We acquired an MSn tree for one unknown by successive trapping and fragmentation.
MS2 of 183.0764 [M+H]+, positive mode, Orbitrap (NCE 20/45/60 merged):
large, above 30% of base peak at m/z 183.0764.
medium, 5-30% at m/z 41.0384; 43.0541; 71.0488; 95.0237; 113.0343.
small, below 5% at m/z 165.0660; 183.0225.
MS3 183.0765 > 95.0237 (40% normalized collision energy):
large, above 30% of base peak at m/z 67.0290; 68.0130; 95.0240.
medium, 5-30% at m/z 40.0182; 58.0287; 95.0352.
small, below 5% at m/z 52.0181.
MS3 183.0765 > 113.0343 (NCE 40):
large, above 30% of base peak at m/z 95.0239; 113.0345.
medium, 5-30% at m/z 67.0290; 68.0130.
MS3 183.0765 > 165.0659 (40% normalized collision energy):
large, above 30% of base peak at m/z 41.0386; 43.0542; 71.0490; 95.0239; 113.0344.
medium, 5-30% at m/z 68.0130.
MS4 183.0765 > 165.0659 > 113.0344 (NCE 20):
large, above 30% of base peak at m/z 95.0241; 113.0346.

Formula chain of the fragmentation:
C8H11N2O3+ -(C4H8O2)-> C4H3N2O+
C8H11N2O3+ -(C4H6O)-> C4H5N2O2+
C8H11N2O3+ -(H2O)-> C8H9N2O2+ -(C4H4)-> C4H5N2O2+
FORMULA	C8H10N2O3
SMILES	O=C(O)c1cn(C2CCOC2)cn1
